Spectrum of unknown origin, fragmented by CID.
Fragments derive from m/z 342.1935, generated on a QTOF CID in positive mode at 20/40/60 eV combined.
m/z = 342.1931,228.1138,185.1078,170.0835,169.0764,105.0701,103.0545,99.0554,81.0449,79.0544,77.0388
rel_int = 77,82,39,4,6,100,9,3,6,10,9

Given [M+H]+, one obtains M = 342.1935 - 1.0073 = 341.1862 Da.
Got 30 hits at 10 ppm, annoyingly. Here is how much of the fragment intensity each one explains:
C18H23N5O2 +3.1 ppm, 98%
C13H24ClN9 +5.6 ppm, 80%
C13H21F2N9 -7.5 ppm, 66%
C23H23N3 -8.7 ppm, 67%
Consensus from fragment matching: C18H23N5O2 (+3.1 ppm error, RDBE 10).
How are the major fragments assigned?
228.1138 C13H14N3O+, loss of C5H10N2O
185.1078 C12H13N2+, loss of C6H11N3O2
170.0835 C11H10N2+, loss of C7H14N3O2
169.0764 C11H9N2+, loss of C7H15N3O2
105.0701 C8H9+, loss of C10H15N5O2
103.0545 C8H7+, loss of C10H17N5O2
81.0449 C4H5N2+, loss of C14H19N3O2
79.0544 C6H7+, loss of C12H17N5O2
77.0388 C6H5+, loss of C12H19N5O2; phenyl
Which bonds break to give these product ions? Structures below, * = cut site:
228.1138 *C(=O)NCc1nccn1CCc1ccccc1
185.1078 *Cc1nccn1CCc1ccccc1
170.0835 *c1nccn1CCc1ccccc1
169.0764 *c1nccn1CCc1ccccc1
Verdict: 5-oxo-N-{[1-(2-phenylethyl)-1H-imidazol-2-yl]methyl}-1,4-diazepane-1-carboxamide, formula C18H23N5O2, SMILES O=C(NCc1nccn1CCc1ccccc1)N1CCNC(=O)CC1.
